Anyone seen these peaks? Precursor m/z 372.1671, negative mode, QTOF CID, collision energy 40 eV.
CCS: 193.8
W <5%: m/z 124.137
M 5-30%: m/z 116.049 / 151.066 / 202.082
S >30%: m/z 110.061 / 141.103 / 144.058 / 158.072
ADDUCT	[M+HCOO]-
FORMULA	C17H21N5O2
RDBE	10
SMILES	O=C(NC)C1CCCN(C(=O)Cn2cnc(-c3ccccc3)n2)C1
NAME	N-methyl-1-[2-(3-phenyl-1H-1,2,4-triazol-1-yl)acetyl]piperidine-3-carboxamide
